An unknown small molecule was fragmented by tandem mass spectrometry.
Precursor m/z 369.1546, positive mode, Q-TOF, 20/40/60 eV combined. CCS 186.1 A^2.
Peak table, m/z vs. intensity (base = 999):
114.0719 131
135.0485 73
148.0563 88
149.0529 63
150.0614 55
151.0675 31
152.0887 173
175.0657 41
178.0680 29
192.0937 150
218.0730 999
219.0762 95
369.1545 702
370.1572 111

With [M+H]+ as the ion type, we get M = 369.1546 - 1.0073 = 368.1473.
Only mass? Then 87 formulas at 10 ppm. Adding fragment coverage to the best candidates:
C12H17FN10O3 +1.1 ppm, 95%
C19H23ClF2N2O +1.7 ppm, 95%
C10H19F3N10S +1.7 ppm, 95%
C17H19F3N4O2 +3.6 ppm, 95%
Fragments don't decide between C17H19F3N4O2 and C12H17FN10O3 here. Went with C17H19F3N4O2 (+3.6 ppm, RDBE 9).
Subformula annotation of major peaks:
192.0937 C10H11FN3+, loss of C7H9F2NO2
175.0657 C10H8FN2+, loss of C7H12F2N2O2
152.0887 C6H12F2NO+, loss of C11H8FN3O
151.0675 C5H9F2N2O+, loss of C12H11FN2O
150.0614 C5H8F2N2O+, loss of C12H12FN2O
149.0529 C5H7F2N2O+, loss of C12H13FN2O
114.0719 C6H9FN+, loss of C11H11F2N3O2
The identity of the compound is Cc1cc(NC(=O)N2CCC(F)(F)C(CO)C2)nn1-c1cccc(F)c1, formula C17H19F3N4O2.
